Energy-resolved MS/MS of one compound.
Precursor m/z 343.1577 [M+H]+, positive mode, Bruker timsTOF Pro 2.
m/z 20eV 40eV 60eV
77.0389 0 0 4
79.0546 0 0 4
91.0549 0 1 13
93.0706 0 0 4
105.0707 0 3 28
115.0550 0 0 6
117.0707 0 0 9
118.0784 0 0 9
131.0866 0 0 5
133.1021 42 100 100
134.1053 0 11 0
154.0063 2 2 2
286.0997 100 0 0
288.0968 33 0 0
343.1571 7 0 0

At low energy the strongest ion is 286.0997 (C17H17ClNO+), but at high energy 133.1021 (C10H13+) outgrows it.
Q: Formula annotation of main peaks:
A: 286.0997 C17H17ClNO+; 133.1021 C10H13+; 105.0707 C8H9+; 91.0549 C7H7+
Q: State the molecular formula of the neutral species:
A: C20H23ClN2O
Q: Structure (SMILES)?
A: Cc1cc(C)c(CNc2ccc(C(=O)NC3CC3)c(Cl)c2)c(C)c1
Q: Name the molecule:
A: 2-chloro-N-cyclopropyl-4-{[(2,4,6-trimethylphenyl)methyl]amino}benzamide
